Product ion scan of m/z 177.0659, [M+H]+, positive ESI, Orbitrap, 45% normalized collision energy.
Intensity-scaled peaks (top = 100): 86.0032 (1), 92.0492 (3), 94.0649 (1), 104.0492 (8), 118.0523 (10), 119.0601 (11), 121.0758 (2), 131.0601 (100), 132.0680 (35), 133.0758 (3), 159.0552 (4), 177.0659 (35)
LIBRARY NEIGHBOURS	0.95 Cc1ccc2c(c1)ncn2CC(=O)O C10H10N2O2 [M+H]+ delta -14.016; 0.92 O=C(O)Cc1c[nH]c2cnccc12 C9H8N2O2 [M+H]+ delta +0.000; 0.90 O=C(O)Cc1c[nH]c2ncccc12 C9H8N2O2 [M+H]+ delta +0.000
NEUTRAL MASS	176.0586
CANDIDATE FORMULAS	C9H8N2O2 (+0.3 ppm)
FORMULA	C9H8N2O2
FRAGMENTS	159.0552 C9H7N2O+; 132.0680 C8H8N2+; 131.0601 C8H7N2+; 119.0601 C7H7N2+; 118.0523 C7H6N2+
NEUTRAL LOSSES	H2O (water) to 159.0552, CH2O2 (formic acid (or H2O + CO)) to 131.0601
SMILES	O=C(O)Cn1cnc2ccccc21
